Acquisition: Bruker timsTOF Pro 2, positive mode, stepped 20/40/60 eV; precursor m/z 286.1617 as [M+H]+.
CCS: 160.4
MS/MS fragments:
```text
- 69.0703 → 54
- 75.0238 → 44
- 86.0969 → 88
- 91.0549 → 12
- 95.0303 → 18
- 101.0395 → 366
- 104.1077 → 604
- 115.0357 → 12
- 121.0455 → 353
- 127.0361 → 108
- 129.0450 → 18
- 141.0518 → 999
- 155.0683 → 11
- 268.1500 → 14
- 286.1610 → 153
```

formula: C15H21F2NO2
smiles: CC(CC(=O)NC(CO)C(C)C)c1ccc(F)cc1F
name: 3-(2,4-difluorophenyl)-N-[(2S)-1-hydroxy-3-methylbutan-2-yl]butanamide
